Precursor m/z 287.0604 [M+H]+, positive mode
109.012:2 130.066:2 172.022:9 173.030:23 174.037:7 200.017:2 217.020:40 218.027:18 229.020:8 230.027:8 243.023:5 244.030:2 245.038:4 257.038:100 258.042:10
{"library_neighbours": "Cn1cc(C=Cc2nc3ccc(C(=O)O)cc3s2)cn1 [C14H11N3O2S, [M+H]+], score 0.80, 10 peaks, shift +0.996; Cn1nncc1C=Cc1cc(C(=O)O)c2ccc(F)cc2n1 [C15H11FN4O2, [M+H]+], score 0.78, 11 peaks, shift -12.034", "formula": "C13H10N4O2S", "fragments": "172.022 C10H6NS+", "smiles": "Cn1nncc1C=Cc1nc2ccc(C(=O)O)cc2s1", "name": "2-[2-(1-methyl-1H-1,2,3-triazol-5-yl)ethenyl]-1,3-benzothiazole-6-carboxylic acid", "instrument": "Bruker timsTOF Pro 2", "collision_energy": "40 eV", "ccs": "174.3"}
